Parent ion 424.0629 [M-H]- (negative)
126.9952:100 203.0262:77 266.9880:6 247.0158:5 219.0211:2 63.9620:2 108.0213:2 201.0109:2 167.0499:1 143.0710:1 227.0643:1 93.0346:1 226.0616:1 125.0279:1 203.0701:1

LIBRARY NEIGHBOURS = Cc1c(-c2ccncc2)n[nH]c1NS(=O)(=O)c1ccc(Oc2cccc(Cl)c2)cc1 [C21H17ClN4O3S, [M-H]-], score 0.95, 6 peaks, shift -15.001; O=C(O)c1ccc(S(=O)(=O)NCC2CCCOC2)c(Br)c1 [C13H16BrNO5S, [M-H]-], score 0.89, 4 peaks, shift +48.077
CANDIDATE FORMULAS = C11H22Cl2FN5O5S (-0.2 ppm), C19H20ClNO6S (+0.4 ppm), C14H21Cl2F4N3OS (-3.9 ppm); 121 CHNOPSFCl formulas within 5 ppm
FORMULA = C19H20ClNO6S
FRAGMENTS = 266.9880 C12H8ClO3S-, 203.0262 C12H8ClO-, 126.9952 C6H4ClO-
RDBE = 10
SMILES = O=C(NO)C1(CS(=O)(=O)c2ccc(Oc3ccc(Cl)cc3)cc2)CCOCC1
INSTRUMENT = Orbitrap ID-X
COLLISION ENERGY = NCE 60%
